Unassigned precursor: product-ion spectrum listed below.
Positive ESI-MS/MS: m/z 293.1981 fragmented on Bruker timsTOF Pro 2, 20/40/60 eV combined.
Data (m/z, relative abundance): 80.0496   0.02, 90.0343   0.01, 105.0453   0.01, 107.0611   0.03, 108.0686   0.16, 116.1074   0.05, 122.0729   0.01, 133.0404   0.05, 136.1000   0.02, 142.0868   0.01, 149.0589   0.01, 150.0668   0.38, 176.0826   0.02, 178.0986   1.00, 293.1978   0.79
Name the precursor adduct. [M+H]+. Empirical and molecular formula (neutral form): C15H24N4O2. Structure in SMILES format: N1(C(=O)NCc2ccnc(NCC)c2)CCC(CO)CC1.
